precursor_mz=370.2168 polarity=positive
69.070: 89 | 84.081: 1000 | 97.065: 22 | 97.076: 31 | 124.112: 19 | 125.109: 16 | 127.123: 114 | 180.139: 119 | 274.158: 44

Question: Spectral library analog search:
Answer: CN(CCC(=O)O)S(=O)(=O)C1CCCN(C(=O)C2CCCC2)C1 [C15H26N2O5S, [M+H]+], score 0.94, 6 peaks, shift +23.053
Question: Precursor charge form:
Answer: [M+H]+
Question: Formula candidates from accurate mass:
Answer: C18H31N3O3S (+2.5 ppm), C14H30F2N5O2P (-2.7 ppm), C14H27N9OS (+9.7 ppm); 42 CHNOPSFCl formulas within 10 ppm
Question: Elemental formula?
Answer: C18H31N3O3S
Question: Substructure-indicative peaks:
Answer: 84.081 = tetrahydropyridinium (piperidine type)
Question: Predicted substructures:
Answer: amide; tertiary amine; sulfonamide; piperidine; piperazine
Question: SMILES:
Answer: O=C(C1CCCC1)N1CCCC(S(=O)(=O)N2CCN(C3CC3)CC2)C1
Question: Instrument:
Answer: Bruker timsTOF Pro 2
Question: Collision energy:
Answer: 40 eV
Question: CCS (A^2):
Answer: 181.9
